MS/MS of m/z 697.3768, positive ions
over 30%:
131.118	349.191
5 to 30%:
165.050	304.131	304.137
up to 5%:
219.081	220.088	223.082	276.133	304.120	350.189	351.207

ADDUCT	[2M+H]+
FORMULA	C14H28N4O4S
FRAGMENTS	131.118 C6H15N2O+
GROUPS	amide, sulfonamide, urea, piperidine
SMILES	CCNC(=O)CN(CC)C(=O)NCC1CCN(S(C)(=O)=O)CC1
INSTRUMENT	Bruker timsTOF Pro 2
COLLISION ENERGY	stepped 20/40/60 eV
